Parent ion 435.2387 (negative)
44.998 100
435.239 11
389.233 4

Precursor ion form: [M+HCOO]-
Formula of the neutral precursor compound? C23H34O5
Fragment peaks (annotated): 389.233 C23H33O5-, 44.998 CHO2-
What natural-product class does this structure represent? Terpenoids > Steroids > Cardenolides
SMILES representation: CC12CCC(O)CC1(O)CCC1C2CCC2(C)C(C3=CC(=O)OC3)CCC12O
Proper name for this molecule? Periplogenin
Common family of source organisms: Apocynaceae
Which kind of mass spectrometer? Orbitrap ID-X
CE: merged NCE 20/30/60
